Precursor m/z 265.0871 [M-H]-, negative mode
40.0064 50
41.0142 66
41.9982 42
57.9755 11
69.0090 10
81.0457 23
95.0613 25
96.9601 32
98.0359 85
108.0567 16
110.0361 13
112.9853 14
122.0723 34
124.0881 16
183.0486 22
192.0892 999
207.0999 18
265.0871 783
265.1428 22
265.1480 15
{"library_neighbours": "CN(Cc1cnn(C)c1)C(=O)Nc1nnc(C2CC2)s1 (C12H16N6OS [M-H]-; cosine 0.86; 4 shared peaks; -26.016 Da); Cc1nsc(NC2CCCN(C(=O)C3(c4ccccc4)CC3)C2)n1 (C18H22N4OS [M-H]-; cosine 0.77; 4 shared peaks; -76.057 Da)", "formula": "C10H14N6OS", "smiles": "Cc1nnc(NC(=O)N(C)Cc2cnn(C)c2)s1", "instrument": "Orbitrap ID-X", "collision_energy": "NCE 20/30/60 merged"}
